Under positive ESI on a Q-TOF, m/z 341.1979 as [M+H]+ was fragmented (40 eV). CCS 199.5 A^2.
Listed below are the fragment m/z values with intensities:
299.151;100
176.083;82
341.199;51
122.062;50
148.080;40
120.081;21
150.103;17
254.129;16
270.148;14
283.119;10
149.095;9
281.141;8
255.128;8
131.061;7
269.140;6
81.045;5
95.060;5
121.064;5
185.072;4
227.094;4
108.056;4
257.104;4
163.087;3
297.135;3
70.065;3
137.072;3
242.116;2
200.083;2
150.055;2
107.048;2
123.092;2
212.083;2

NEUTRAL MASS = 340.1899
FRAGMENTS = 299.151 C16H19N4O2+; 283.119 C15H15N4O2+; 254.129 C15H16N3O+; 176.083 C9H10N3O+; 150.103 C8H12N3+; 149.095 C10H13O+; 122.062 C7H8NO+; 120.081 C8H10N+
NEUTRAL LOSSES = C3H6 (propene) to 299.151
FORMULA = C19H24N4O2
RDBE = 10
SMILES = c1cc(C(=O)Nc2ccc(OC(C)C)cc2C)nnc1N1CCCC1
